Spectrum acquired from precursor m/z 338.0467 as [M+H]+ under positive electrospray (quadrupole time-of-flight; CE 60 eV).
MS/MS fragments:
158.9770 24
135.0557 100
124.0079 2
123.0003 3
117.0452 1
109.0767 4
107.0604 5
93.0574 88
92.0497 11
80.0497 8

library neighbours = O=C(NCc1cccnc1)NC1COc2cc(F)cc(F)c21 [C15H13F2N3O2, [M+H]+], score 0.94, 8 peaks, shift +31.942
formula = C15H13Cl2N3O2
fragments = 158.9770 C7H5Cl2+; 135.0557 C7H7N2O+; 93.0574 C6H7N+; 92.0497 C6H6N+; 80.0497 C5H6N+
rdbe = 10
smiles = N(C(=O)NCc1cccnc1)C1COc2c1ccc(Cl)c2Cl
